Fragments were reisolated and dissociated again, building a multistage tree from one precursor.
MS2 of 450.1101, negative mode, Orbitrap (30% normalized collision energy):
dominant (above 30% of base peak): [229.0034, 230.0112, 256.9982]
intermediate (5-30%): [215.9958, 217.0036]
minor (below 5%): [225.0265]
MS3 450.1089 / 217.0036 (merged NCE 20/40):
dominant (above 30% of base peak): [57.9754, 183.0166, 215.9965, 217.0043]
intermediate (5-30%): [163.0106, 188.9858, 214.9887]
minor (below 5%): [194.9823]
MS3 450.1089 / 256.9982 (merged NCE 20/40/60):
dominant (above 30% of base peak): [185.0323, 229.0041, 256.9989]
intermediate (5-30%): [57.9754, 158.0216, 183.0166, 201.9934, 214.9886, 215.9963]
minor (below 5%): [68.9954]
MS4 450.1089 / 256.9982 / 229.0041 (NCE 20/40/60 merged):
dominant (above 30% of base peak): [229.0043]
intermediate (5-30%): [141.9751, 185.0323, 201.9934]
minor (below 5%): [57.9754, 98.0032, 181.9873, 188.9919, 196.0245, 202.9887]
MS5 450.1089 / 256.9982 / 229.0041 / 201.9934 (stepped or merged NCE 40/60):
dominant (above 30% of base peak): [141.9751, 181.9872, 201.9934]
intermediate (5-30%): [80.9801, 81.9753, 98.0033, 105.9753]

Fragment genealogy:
C21H19F3N3O3S-, minus C13H15NO3 gives C8H4F3N2S-
{"adduct": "[M-H]-", "formula": "C21H20F3N3O3S", "smiles": "C(#N)c1c(C(F)(F)F)cc(C)nc1SCC(=O)N1CCc2cc(OC)c(OC)cc2C1"}
